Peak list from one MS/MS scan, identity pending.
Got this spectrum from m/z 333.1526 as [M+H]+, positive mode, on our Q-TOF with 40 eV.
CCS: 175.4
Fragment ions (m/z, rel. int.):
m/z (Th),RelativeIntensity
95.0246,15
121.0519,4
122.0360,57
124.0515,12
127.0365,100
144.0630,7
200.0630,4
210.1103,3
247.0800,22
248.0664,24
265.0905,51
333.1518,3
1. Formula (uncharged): C17H18F2N4O
2. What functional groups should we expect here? amide, benzene ring, pyrimidine, aryl fluoride
3. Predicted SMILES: Nc1ncncc1C(=O)N(Cc1cc(F)ccc1F)C1CCCC1
4. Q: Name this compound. 4-amino-N-cyclopentyl-N-[(2,5-difluorophenyl)methyl]pyrimidine-5-carboxamide
